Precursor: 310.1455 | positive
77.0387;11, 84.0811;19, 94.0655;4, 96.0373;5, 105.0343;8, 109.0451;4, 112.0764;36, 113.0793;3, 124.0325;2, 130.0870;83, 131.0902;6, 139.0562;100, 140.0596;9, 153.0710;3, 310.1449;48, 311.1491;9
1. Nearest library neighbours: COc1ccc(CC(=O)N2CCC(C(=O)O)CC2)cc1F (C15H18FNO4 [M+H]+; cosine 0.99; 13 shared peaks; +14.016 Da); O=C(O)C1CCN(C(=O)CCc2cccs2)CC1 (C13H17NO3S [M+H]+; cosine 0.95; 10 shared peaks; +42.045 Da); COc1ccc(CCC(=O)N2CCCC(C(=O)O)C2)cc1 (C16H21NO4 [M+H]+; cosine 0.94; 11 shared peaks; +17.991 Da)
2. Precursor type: [M+H]+
3. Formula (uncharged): C16H20FNO4
4. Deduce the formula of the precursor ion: C16H21FNO4+
5. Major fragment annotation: 139.0562 C8H8FO+; 130.0870 C6H12NO2+; 112.0764 C6H10NO+; 109.0451 C7H6F+; 96.0373 C6H5F+; 94.0655 C6H8N+; 84.0811 C5H10N+; 77.0387 C6H5+
6. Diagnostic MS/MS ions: 109.0451 = fluorobenzyl, 84.0811 = tetrahydropyridinium (piperidine type), 77.0387 = phenyl
7. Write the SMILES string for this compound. COc1ccc(CCC(=O)N2CCC(C(=O)O)CC2)cc1F
8. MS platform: Bruker timsTOF Pro 2
9. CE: 20/40/60 eV combined
10. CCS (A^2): 172.5
